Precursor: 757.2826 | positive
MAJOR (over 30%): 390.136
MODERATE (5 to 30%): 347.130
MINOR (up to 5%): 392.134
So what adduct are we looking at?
[2M+Na]+
Neutral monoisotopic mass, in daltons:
367.1463
What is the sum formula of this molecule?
C18H23ClFN3O2
Note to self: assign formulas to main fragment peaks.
347.130 C17H22ClFN2NaO+
Substructure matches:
amide, urea, benzene ring, pyrrolidine, aryl fluoride, aryl chloride
Output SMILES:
NC(=O)N1CCCC1C(=O)NCC1(c2cccc(Cl)c2F)CCCC1
MS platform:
Bruker timsTOF Pro 2
Energy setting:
60 eV
Collision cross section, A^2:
261.2
